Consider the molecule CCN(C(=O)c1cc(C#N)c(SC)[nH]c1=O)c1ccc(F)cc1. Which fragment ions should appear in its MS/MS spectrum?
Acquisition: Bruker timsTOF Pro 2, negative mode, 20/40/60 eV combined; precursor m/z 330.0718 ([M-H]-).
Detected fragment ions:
- Intense (>30%): 330.072
- Moderate (5-30%): 284.085, 213.047, 120.987, 119.025, 118.017, 117.010, 90.022
- Faint (<5%): 256.054, 238.042, 190.992, 177.013, 162.997, 136.010, 121.994, 111.025, 103.030, 93.976, 89.998, 89.014
CCS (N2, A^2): 174.1
